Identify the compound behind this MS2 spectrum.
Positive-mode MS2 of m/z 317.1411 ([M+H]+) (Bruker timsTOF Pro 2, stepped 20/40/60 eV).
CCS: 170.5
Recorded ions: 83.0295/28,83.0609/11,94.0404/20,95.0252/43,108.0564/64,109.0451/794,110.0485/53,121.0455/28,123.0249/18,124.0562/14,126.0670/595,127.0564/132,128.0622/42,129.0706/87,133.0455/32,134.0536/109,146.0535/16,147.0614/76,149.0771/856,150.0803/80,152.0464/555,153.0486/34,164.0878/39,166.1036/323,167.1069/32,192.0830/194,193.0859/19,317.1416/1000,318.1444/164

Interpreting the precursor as [M+H]+ gives M = 317.1411 - 1.0073, i.e. 316.1338 Da.
Accurate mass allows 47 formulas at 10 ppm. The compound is C16H17FN4O2 (+0.9 ppm, 10 rings plus double bonds).
Fragments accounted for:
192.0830 C11H11FNO+, loss of C5H7N3O
166.1036 C10H13FN+, loss of C6H5N3O2
164.0878 C10H11FN+, loss of C6H7N3O2
152.0464 C6H6N3O2+, loss of C10H12FN
149.0771 C10H10F+, loss of C6H8N4O2
147.0614 C10H8F+, loss of C6H10N4O2
134.0536 C9H7F+, loss of C7H11N4O2
133.0455 C9H6F+, loss of C7H12N4O2
109.0451 C7H6F+, loss of C9H12N4O2; fluorobenzyl
Cleavage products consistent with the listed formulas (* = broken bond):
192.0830 *C(=O)N1CCCC1c1ccc(F)cc1
166.1036 *N1CCCC1c1ccc(F)cc1
164.0878 *N1CCCC1c1ccc(F)cc1
152.0464 *C(=O)Nc1ccnc(OC)n1
Matched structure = 2-(4-fluorophenyl)-N-(2-methoxypyrimidin-4-yl)pyrrolidine-1-carboxamide, C16H17FN4O2, COc1nccc(NC(=O)N2CCCC2c2ccc(F)cc2)n1
